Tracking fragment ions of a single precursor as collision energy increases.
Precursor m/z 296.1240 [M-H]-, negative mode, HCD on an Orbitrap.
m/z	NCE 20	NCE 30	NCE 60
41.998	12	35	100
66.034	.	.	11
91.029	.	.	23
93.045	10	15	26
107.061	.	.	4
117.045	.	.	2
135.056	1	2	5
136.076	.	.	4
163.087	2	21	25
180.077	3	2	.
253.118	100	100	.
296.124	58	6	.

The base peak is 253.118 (C12H17N2O4-) when the collision energy is low and 41.998 (CNO-) when it is high.
Major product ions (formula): 253.118 C12H17N2O4-, 93.045 C5H5N2-, 91.029 C5H3N2-, 66.034 C4H4N-, 41.998 CNO-
What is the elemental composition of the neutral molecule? C13H19N3O5
SMILES: CC(C)C(=O)Nc1ccn(C2CC(O)C(CO)O2)c(=O)n1
